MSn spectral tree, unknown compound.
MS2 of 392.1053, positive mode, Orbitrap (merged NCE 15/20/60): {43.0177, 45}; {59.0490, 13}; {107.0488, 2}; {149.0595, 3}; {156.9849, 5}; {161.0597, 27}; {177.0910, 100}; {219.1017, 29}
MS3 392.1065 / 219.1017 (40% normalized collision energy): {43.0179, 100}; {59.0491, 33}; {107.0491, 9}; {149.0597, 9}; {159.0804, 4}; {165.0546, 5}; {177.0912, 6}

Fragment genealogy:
C20H20ClFNO4+, minus C7H5ClFNO gives C13H15O3+
Question: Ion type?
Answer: [M+H]+
Question: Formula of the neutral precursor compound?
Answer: C20H19ClFNO4
Question: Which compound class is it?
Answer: Benzopyrans / 1-benzopyrans
Question: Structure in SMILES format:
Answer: c1cc(F)c(Cl)cc1C(=O)NC1c2cc(C(C)=O)ccc2OC(C)(C)C1O
Question: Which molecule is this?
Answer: Tonabersat
